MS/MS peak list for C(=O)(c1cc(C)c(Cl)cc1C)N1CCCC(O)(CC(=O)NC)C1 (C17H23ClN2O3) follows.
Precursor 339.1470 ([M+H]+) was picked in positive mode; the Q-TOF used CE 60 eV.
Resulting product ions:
# abundant (>30%)
167.0265 [C9H8ClO+],139.0316 [C8H8Cl+],103.0549 [C8H7+]
# less abundant (5-30%)
96.0813 [C6H10N+],77.0392 [C6H5+]
# low abundance (<5%)
102.0472 [C8H6+]
CCS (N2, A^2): 179.6
